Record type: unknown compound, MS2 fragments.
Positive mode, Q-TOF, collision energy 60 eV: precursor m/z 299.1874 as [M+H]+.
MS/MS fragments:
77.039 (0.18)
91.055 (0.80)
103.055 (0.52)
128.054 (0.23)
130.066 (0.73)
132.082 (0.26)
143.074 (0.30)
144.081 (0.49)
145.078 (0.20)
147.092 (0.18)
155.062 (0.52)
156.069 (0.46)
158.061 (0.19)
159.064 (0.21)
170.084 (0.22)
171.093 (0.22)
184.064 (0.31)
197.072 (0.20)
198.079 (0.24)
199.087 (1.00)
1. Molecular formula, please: C17H22N4O
2. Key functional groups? amide, secondary amine, benzene ring, pyrrolidine, pyrazole
3. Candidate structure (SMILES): Cc1ccccc1-n1ncc(C(=O)N(C)C2CCNC2)c1C
